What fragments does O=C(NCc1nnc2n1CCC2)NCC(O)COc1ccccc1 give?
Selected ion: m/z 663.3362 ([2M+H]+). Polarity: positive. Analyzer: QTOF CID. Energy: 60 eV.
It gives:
139.0984 100
165.0778 93
122.0724 26
110.0702 7
332.1722 5
183.0883 3
Collision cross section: 243.2
